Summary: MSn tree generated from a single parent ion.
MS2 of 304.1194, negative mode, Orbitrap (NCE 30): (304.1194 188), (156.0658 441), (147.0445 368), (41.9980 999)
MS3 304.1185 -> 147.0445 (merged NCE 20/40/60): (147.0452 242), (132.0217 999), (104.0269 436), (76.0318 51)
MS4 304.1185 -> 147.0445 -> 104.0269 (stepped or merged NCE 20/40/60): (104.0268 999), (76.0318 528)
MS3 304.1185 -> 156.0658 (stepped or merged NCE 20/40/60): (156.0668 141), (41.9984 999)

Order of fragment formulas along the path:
C16H18NO5- -(C7H11NO3)-> C9H7O2- -(C2H3O)-> C7H4O-
C16H18NO5- -(C9H8O2)-> C7H10NO3-
ADDUCT: [M-H]-
FORMULA: C16H19NO5
SMILES: COc1cccc2cc(C(=O)NCC3(O)CCOCC3)oc12
